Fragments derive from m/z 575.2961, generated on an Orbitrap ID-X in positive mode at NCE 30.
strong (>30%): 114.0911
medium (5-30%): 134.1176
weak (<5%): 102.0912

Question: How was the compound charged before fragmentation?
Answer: [M+H]+
Question: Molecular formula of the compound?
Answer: C30H42N2O9
Question: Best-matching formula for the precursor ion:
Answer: C30H43N2O9+
Question: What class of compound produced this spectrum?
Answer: Benzophenones
Question: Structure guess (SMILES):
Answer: CCc1c(O)cc(O)c(C(=O)c2ccc(OCCN3CCOCC3)c(OC)c2)c1CC(=O)N(CCOC)CCOC
